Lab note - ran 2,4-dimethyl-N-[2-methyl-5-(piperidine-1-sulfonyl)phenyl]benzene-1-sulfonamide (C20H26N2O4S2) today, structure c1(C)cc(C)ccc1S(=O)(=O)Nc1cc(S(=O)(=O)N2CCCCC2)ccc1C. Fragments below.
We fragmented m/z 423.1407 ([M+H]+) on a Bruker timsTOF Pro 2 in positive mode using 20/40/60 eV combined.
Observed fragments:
77.039,5 [C6H5+]; 79.054,2; 84.081,60 [C5H10N+]; 86.096,4 [C5H12N+]; 91.054,10 [C7H7+]; 104.050,5 [C7H6N+]; 105.070,24 [C8H9+]; 107.080,3; 125.042,17 [C7H9S+]; 153.037,14 [C8H9OS+]; 169.032,11 [C8H9O2S+]; 171.048,3 [C8H11O2S+]; 195.104,6; 210.128,3; 274.090,8 [C15H16NO2S+]; 423.141,100 [C20H27N2O4S2+]
